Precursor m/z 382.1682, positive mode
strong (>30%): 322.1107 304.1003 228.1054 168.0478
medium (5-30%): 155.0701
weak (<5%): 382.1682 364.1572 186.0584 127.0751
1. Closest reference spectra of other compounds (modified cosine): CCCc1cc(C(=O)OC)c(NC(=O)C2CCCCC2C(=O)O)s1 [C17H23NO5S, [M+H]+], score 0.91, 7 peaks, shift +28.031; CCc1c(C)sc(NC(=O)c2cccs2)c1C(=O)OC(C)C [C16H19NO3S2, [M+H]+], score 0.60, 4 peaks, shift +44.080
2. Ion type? [M+H]+
3. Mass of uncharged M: 381.1610
4. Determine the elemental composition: C19H27NO5S
5. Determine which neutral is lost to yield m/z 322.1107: C3H8O
6. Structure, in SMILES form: CC(C)OC(=O)c1c(NC(=O)C2CCCCC2C(=O)O)sc(C)c1CC
7. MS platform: Orbitrap ID-X
8. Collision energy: NCE 15
